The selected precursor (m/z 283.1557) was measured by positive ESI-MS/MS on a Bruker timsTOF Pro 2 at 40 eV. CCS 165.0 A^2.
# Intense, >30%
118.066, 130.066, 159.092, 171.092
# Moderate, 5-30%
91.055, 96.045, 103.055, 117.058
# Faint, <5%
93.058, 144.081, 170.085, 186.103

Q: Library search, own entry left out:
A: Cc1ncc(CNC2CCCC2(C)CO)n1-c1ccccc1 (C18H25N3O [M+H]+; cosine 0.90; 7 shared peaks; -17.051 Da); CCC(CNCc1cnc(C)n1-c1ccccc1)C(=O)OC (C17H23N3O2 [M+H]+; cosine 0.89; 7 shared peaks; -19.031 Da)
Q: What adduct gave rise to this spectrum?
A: [M+H]+
Q: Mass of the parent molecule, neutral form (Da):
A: 282.1481
Q: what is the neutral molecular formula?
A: C16H18N4O
Q: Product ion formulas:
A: 171.092 C11H11N2+, 159.092 C10H11N2+, 96.045 C5H6NO+
Q: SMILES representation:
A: Cc1nocc1CNCc1cnc(C)n1-c1ccccc1
